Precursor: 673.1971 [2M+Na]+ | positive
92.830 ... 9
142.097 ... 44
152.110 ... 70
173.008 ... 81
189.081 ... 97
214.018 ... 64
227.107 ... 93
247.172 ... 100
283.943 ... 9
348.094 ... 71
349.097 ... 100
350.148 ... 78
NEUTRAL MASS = 325.1038
FORMULA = C15H14F3N3O2
GROUPS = amide; benzene ring; trifluoromethyl
SMILES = Cc1ccc(=O)n(CC(=O)N(CC(F)(F)F)c2ccccc2)n1
NAME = 2-(3-methyl-6-oxo-1,6-dihydropyridazin-1-yl)-N-phenyl-N-(2,2,2-trifluoroethyl)acetamide
INSTRUMENT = Bruker timsTOF Pro 2
COLLISION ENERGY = 60 eV
CCS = 242.8
